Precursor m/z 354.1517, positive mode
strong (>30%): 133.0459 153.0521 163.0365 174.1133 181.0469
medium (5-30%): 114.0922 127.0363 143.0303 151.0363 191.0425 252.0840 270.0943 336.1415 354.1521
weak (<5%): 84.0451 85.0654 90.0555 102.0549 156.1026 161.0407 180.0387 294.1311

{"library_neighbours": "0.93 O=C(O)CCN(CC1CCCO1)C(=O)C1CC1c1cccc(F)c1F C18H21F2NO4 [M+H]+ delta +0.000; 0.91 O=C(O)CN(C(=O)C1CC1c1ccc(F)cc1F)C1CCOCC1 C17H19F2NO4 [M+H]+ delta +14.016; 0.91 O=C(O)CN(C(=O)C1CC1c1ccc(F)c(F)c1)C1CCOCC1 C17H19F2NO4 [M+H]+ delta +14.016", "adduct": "[M+H]+", "formula": "C18H21F2NO4", "fragments": "181.0469 C10H7F2O+; 174.1133 C8H16NO3+; 163.0365 C10H5F2+", "name": "3-{1-[2-(3,4-difluorophenyl)cyclopropyl]-N-(oxan-4-yl)formamido}propanoic acid", "smiles": "O=C(O)CCN(C(=O)C1CC1c1ccc(F)c(F)c1)C1CCOCC1", "instrument": "Bruker timsTOF Pro 2", "collision_energy": "stepped 20/40/60 eV", "ccs": "182.1"}
